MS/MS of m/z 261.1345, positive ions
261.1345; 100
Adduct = [M+H]+
Candidate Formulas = C13H16N4O2 (-0.4 ppm), C8H19F3N4S (-4.0 ppm), C8H16F4N4O (+4.6 ppm); 8 CHNOPSFCl formulas within 5 ppm
Formula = C13H16N4O2
Smiles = COc1ccc(Nc2nccc(NCCO)n2)cc1
Name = Cardiogenol C
Instrument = Orbitrap ID-X
Collision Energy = 20% (normalized)
